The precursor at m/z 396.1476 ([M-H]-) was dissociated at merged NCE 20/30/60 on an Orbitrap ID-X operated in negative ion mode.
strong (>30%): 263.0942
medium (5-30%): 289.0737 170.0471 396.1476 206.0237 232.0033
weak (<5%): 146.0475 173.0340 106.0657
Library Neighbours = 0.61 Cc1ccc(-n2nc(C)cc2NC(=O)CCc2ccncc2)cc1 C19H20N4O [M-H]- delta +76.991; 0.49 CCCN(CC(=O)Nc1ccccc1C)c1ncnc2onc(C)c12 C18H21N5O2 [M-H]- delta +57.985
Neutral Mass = 397.1557
Formula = C22H24ClN3O2
Precursor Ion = C22H23ClN3O2-
Fragments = 289.0737 C15H14ClN2O2-; 263.0942 C14H16ClN2O-; 232.0033 C11H5ClN2O2-; 170.0471 C10H6N2O-
Smiles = Cc1cccc(NC(=O)CCc2nc3cc(Cl)ccc3n(CC(C)C)c2=O)c1
Name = 3-(7-chloro-4-isobutyl-3-oxo-3,4-dihydro-2-quinoxalinyl)-N-(3-methylphenyl)propanamide
